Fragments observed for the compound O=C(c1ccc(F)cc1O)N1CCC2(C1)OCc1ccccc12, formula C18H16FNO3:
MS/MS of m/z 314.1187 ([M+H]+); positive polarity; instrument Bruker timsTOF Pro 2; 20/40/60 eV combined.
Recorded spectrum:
strong: 139.0193 [C7H4FO2+] / 176.1071 [C11H14NO+] / 158.0966 [C11H12N+] / 314.1191 [C18H17FNO3+]
medium: 129.0701 [C10H9+] / 83.0296 [C5H4F+] / 131.0858 [C10H11+] / 111.0246 [C6H4FO+] / 143.0735 [C10H9N+] / 128.0624 [C10H8+] / 159.0805 [C11H11O+]
weak: 91.0547 [C7H7+]
CCS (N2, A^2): 271.6
